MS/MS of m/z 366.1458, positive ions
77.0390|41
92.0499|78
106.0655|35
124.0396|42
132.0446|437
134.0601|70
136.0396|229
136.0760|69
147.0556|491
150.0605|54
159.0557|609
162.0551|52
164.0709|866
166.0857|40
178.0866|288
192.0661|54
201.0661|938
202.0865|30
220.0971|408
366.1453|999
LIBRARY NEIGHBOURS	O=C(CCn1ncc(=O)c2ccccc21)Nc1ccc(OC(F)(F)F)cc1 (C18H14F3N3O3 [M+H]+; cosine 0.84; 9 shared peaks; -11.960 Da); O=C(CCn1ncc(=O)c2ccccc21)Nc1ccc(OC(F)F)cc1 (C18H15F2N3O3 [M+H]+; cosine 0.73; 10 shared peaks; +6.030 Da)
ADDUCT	[M+H]+
CANDIDATE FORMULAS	C20H19N3O4 (+2.6 ppm), C12H26F2NO7P (-8.1 ppm), C18H18F3N3O2 (+9.3 ppm); 85 CHNOPSFCl formulas within 10 ppm
FORMULA	C20H19N3O4
FRAGMENTS	201.0661 C11H9N2O2+, 164.0709 C9H10NO2+, 159.0557 C9H7N2O+, 147.0556 C8H7N2O+, 132.0446 C8H6NO+
RDBE	13
GROUPS	amide; benzene ring
SMILES	O=C(CCn1ncc(=O)c2ccccc21)Nc1ccc2c(c1)OCCCO2
INSTRUMENT	Bruker timsTOF Pro 2
COLLISION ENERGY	stepped 20/40/60 eV
CCS	189.1
